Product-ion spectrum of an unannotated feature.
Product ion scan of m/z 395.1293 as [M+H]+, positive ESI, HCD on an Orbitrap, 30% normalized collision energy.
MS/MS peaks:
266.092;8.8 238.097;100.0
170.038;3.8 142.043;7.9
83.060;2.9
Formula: C19H18N6O2S
Structure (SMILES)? CCc1nnc(NC(=O)COc2ccc(C)cc2-n2nc3ccccc3n2)s1
